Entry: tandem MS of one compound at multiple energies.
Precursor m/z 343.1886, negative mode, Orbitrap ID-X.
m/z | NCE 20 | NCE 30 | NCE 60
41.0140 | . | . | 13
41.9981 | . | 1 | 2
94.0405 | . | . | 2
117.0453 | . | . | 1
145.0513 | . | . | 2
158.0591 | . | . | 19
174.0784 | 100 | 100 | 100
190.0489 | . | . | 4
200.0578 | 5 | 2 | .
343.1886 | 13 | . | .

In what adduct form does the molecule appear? [M-H]-
Which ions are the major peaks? 174.0784 C8H8N5-; 158.0591 C8H6N4-; 41.0140 CHN2-
Which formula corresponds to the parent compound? C17H24N6O2
Resolved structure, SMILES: COCCC1(NC(=O)NCc2nc(-c3ccccn3)n[nH]2)CCCC1
